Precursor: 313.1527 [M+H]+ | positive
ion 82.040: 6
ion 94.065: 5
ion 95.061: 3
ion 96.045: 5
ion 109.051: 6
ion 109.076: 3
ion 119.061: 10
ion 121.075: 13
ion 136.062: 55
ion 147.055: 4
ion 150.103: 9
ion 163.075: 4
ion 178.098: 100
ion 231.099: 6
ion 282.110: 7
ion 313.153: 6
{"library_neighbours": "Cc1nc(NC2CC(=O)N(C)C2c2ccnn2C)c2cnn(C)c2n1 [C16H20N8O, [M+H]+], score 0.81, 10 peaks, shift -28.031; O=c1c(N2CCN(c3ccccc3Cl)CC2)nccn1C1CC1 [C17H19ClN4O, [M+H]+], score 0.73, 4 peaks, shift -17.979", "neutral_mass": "312.1447", "formula": "C14H16N8O", "smiles": "n1ncn2ccnc(NC3CC(=O)N(C)C3c3ccnn3C)c12", "instrument": "Bruker timsTOF Pro 2", "collision_energy": "stepped 20/40/60 eV", "ccs": "170.3"}
